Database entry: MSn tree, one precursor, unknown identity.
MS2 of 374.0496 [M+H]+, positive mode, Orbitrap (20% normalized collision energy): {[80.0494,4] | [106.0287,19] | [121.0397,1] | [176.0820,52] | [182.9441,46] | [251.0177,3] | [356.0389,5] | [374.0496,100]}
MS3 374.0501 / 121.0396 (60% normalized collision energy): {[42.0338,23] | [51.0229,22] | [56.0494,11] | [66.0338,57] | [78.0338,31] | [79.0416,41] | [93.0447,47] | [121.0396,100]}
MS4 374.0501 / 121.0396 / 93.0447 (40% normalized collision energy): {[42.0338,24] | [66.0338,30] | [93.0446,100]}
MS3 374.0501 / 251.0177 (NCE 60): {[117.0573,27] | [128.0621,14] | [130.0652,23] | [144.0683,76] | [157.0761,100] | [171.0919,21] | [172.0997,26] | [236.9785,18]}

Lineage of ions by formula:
C17H17BrN3O2+, minus C11H12BrNO gives C6H5N2O+, minus CO gives C5H5N2+
C17H17BrN3O2+, minus C6H5NO2 gives C11H12BrN2+
- Which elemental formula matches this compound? C17H16BrN3O2
- SMILES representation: CCC1=NN(C(=O)c2ccncc2)C(O)(c2ccc(Br)cc2)C1
- Any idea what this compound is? 5-(4-bromophenyl)-3-ethyl-1-isonicotinoyl-4,5-dihydro-1H-pyrazol-5-ol
